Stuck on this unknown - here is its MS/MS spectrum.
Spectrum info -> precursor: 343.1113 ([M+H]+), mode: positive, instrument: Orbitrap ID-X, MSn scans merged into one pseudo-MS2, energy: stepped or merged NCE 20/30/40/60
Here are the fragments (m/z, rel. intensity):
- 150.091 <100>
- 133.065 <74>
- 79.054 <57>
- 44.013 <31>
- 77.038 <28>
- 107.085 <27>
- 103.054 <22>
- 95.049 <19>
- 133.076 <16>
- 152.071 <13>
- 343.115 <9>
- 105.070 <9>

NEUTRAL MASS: 342.1038
PRECURSOR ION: C18H19N2O3S+
FRAGMENTS: 150.091 C9H12NO+; 133.065 C9H9O+; 79.054 C6H7+
DIAGNOSTIC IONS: 77.038 = phenyl
FORMULA: C18H18N2O3S
RDBE: 11
GROUPS: amide; aniline nitrogen; benzene ring
SMILES: CCc1ccc(C(=O)NC(=S)Nc2ccc3c(c2)OCCO3)cc1
